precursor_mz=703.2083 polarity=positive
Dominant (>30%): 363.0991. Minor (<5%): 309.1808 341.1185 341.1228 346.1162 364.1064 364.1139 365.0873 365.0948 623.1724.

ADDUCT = [2M+Na]+
FORMULA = C15H20N2O5S
PRECURSOR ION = C30H40N4NaO10S2+
INSTRUMENT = Bruker timsTOF Pro 2
COLLISION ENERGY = 20 eV
CCS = 248.0
